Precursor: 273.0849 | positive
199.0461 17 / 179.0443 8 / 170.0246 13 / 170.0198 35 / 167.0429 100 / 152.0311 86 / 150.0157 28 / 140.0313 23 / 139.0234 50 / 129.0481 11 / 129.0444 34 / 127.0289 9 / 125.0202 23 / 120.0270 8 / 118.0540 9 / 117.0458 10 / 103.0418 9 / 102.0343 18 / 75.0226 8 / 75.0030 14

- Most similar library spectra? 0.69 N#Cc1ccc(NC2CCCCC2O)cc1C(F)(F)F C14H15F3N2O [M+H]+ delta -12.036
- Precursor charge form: [M+H]+
- Which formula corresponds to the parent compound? C12H11F3N2O2
- Resolved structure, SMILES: CCOCC(=O)Nc1ccc(C#N)c(C(F)(F)F)c1
- Which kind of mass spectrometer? Bruker timsTOF Pro 2
- CE: 60 eV
- CCS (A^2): 163.1
